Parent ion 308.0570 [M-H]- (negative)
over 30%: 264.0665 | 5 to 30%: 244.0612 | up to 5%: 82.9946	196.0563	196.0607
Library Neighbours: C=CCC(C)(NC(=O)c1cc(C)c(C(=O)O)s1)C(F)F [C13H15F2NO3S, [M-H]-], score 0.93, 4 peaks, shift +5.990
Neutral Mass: 309.0646
Formula: C12H14F3NO3S
Precursor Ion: C12H13F3NO3S-
Fragments: 264.0665 C11H13F3NOS-; 244.0612 C11H12F2NOS-
Smiles: CCC(C)C(NC(=O)c1ccc(C(=O)O)s1)C(F)(F)F
Instrument: Bruker timsTOF Pro 2
Collision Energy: stepped 20/40/60 eV
Ccs: 253.4
